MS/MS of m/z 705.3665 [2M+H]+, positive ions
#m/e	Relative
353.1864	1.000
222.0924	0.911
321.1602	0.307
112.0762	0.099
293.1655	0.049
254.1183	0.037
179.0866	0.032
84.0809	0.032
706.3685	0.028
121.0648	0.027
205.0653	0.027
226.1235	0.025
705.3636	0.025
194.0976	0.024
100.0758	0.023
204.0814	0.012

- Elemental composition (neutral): C21H24N2O3
- formula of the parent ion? C42H49N4O6+
- Substructure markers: 84.0809 = tetrahydropyridinium (piperidine type)
- What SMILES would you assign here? COC(C(=O)Nc1cccc(CN2CCCCC2=O)c1)c1ccccc1
- Instrument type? Bruker timsTOF Pro 2
- Collision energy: 20/40/60 eV combined
- CCS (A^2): 248.8
